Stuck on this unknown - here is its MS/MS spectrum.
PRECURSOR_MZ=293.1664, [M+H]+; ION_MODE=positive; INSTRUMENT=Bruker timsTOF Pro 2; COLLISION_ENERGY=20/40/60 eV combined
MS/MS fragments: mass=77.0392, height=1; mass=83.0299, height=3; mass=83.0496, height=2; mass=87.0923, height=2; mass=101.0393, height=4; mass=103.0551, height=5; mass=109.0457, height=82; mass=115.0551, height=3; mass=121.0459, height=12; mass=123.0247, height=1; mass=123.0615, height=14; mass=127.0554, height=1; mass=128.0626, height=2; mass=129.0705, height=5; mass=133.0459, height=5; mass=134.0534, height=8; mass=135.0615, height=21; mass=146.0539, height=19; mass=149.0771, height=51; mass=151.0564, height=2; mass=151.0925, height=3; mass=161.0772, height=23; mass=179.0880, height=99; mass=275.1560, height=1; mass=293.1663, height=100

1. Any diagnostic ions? 109.0457 = fluorobenzyl
2. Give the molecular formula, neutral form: C16H21FN2O2
3. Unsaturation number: 7
4. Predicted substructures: amide, primary amine, benzene ring, pyrrolidine, aryl fluoride
5. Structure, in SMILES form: NC1CCN(C(=O)C2(c3cccc(F)c3)CCOCC2)C1
6. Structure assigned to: (3S)-1-[4-(3-fluorophenyl)oxane-4-carbonyl]pyrrolidin-3-amine
